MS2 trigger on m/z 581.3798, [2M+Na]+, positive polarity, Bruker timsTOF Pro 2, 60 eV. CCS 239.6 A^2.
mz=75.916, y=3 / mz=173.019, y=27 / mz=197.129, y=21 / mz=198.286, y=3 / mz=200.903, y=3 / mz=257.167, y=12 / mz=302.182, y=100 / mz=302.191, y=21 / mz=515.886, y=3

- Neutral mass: 279.1947
- Neutral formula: C15H25N3O2
- Enter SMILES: NC(=O)CC1(CNC(=O)N2CCCC(C3CC3)C2)CC1
